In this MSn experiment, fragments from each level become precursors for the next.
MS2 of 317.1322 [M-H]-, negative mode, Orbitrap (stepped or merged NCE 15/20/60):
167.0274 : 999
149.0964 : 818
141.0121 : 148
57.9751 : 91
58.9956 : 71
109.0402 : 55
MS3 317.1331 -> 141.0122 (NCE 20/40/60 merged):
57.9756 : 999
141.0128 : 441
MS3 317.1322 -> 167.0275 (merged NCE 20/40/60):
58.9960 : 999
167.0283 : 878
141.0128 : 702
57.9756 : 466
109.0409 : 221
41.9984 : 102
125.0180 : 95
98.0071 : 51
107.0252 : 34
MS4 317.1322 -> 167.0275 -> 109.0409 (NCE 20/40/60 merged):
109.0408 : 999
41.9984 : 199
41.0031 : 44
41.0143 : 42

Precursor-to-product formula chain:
C17H21N2O2S- -(C12H16O)-> C5H5N2OS-
C17H21N2O2S- -(C10H14O)-> C7H7N2OS- -(C2H2S)-> C5H5N2O-
1. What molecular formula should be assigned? C17H22N2O2S
2. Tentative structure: Cc1ccc(C(C)C)c(OCCSc2nc(=O)cc(C)[nH]2)c1
